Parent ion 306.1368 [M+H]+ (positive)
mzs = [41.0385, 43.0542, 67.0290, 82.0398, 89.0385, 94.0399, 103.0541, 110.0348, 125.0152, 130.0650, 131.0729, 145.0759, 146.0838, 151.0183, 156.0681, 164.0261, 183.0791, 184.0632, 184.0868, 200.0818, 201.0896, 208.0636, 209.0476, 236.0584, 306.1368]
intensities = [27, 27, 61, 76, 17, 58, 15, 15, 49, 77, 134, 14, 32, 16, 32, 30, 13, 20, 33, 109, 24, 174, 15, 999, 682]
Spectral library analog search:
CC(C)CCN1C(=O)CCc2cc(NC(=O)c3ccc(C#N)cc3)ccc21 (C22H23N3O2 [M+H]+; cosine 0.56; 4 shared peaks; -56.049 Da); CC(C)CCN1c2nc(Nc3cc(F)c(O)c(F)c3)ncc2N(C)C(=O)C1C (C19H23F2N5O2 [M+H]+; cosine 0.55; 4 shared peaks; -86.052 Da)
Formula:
C16H20ClN3O
What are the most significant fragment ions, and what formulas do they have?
236.0584 C11H11ClN3O+; 208.0636 C10H11ClN3+; 200.0818 C11H10N3O+; 82.0398 C3H4N3+; 67.0290 C3H3N2+
Annotated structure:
Cc1c(Cl)cccc1-n1ccnc(NCCC(C)C)c1=O
MS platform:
Orbitrap ID-X, MSn scans merged into one pseudo-MS2
CE:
stepped or merged NCE 20/40/45/60
